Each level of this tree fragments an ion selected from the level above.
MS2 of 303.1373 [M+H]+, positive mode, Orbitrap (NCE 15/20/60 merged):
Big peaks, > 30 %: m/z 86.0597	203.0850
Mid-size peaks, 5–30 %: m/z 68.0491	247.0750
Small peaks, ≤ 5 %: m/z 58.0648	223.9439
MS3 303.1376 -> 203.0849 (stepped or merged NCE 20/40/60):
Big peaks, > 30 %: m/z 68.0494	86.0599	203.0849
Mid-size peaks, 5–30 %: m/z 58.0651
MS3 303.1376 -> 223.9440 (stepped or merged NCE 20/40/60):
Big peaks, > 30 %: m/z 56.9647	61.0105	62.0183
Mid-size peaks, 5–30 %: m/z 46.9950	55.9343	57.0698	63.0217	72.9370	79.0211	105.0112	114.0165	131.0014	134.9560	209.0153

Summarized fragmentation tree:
C13H23N2O4S+ -(C5H8O2)-> C8H15N2O2S+
Formula: C13H22N2O4S
Smiles: C1C(O)CC(C(=O)N2CCSC2)N1C(=O)OC(C)(C)C
